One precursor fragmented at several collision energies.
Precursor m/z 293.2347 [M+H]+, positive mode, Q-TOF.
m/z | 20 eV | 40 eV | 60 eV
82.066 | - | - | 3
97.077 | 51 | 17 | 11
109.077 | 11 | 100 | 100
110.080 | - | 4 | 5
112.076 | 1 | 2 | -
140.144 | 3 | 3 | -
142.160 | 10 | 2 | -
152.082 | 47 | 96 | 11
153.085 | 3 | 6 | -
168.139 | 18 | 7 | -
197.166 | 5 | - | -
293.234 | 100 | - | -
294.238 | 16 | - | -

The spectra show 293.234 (C16H29N4O+) as the strongest signal at low energy, with 109.077 (C6H9N2+) taking its place at high energy.
Question: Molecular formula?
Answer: C16H28N4O
Question: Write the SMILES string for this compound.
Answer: O=C(NCc1cnn(C)c1C)N1CCCCC1CC(C)C
